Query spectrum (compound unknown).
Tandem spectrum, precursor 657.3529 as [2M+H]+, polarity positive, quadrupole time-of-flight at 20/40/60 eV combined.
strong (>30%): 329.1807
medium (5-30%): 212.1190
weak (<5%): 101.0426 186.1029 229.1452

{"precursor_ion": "C36H49N8S2+", "formula": "C18H24N4S", "rdbe": "9", "smiles": "c1ccc(Cc2nnc3n2CC(NC2CCSCC2)CC3)cc1"}
